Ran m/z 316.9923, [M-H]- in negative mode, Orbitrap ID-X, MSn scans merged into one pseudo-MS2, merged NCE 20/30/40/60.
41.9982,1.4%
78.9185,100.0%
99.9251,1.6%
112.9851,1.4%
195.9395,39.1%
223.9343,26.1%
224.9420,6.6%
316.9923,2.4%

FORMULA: C14H11BrN2O2
FRAGMENTS: 224.9420 C8H4BrNO2-; 223.9343 C8H3BrNO2-; 195.9395 C7H3BrNO-; 78.9185 Br-
CLASS: Organoheterocyclic compounds > Indoles and derivatives > Indolines
SMILES: O=C1Nc2ccc(Br)cc2C1(O)Cc1ccccn1
